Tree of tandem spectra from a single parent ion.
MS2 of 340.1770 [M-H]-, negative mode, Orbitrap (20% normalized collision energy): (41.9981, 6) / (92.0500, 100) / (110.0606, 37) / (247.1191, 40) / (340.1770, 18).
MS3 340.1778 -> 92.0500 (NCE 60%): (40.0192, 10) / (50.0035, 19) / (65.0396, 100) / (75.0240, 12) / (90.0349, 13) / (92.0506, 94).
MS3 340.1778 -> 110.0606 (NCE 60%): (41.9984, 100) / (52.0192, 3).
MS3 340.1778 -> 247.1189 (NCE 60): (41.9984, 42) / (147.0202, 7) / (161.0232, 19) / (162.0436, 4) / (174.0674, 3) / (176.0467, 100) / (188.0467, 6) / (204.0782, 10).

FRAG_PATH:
C18H22N5O2- -(C12H16N4O2)-> C6H6N-
C18H22N5O2- -(C12H14N4O)-> C6H8NO-
C18H22N5O2- -(C6H7N)-> C12H15N4O2-
Formula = C18H23N5O2
Name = N3-methyl-N3-(1-methyl-1H-pyrazol-4-yl)-N1-phenylpiperidine-1,3-dicarboxamide
Smiles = CN(C(=O)C1CCCN(C(=O)Nc2ccccc2)C1)c1cnn(C)c1
